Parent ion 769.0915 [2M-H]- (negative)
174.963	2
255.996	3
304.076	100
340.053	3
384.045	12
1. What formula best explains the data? C15H16ClN3O5S
2. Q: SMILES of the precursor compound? O=C(O)c1ccc(S(=O)(=O)Nc2ccn(C3CCOCC3)n2)cc1Cl
3. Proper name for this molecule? 2-chloro-4-{[1-(oxan-4-yl)-1H-pyrazol-3-yl]sulfamoyl}benzoic acid
4. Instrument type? Bruker timsTOF Pro 2
5. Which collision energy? 60 eV
6. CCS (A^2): 248.7
